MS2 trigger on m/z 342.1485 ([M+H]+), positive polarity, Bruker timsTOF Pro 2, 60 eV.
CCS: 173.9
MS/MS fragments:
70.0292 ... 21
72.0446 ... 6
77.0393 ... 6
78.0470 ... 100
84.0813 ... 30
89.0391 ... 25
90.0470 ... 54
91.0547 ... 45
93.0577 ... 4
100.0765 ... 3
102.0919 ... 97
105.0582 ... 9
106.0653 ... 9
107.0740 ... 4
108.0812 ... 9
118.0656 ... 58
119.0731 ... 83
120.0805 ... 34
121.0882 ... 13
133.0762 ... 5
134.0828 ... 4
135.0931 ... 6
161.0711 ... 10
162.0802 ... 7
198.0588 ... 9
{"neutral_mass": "341.1409", "precursor_ion": "C15H24N3O4S+", "fragments": "120.0805 C8H10N+, 119.0731 C8H9N+, 118.0656 C8H8N+, 102.0919 C5H12NO+, 91.0547 C7H7+, 90.0470 C7H6+, 84.0813 C5H10N+, 78.0470 C6H6+", "diagnostic_ions": "91.0547 = benzyl/tropylium", "formula": "C15H23N3O4S", "rdbe": "6", "groups": "aniline nitrogen, sulfonamide, urea, benzene ring, morpholine", "smiles": "CC1COCCN1C(=O)NCc1cccc(N(C)S(C)(=O)=O)c1"}
